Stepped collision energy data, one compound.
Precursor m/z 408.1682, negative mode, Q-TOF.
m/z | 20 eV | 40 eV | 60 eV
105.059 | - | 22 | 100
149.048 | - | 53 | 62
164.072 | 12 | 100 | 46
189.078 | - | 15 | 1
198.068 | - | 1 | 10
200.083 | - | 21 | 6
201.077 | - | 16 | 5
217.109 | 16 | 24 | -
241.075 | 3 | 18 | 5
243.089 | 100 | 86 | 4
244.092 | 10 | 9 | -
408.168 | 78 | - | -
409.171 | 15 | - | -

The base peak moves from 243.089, C12H11N4O2-, at the lowest energy to 105.059, C7H7N-, at the highest.
Q: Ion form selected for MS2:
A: [M-H]-
Q: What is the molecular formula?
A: C21H23N5O4
Q: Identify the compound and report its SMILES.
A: COC(=O)c1ccc(C)c(NC(=O)CCc2c(C)nc3c(C(N)=O)cnn3c2C)c1
